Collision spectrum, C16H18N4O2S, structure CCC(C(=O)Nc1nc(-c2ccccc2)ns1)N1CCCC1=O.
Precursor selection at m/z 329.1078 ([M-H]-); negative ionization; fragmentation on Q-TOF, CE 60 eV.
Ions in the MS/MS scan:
{68.002, 16%},{84.046, 9%} (C4H6NO-),{95.026, 8%},{108.033, 4%} (C5H4N2O-),{109.027, 5%},{109.040, 16%} (C5H5N2O-),{109.047, 2%},{151.088, 5%} (C8H11N2O-),{165.054, 7%},{194.095, 100%}
Ion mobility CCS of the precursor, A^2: 183.4
